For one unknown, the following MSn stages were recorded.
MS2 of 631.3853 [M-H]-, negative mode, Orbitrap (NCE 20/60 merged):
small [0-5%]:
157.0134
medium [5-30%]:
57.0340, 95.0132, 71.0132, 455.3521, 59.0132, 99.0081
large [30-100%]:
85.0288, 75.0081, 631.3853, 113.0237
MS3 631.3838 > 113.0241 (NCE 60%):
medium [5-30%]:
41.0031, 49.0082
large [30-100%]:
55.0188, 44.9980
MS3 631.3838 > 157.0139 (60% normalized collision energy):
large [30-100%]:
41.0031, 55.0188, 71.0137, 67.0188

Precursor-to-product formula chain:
C36H55O9- -(C31H50O6)-> C5H5O3-
C36H55O9- -(C30H50O4)-> C6H5O5-
FORMULA	C36H56O9
CLASS	Prenol lipids / Terpene glycosides
NP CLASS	Terpenoids > Triterpenoids > Oleanane triterpenoids
SMILES	C1CC(C)(C)CC2C3=CCC4C5(C)CCC(OC6OC(C(=O)O)C(O)C(O)C6O)C(C)(C)C5CCC4(C)C3(C)CCC12C(=O)O
NAME	Calenduloside E
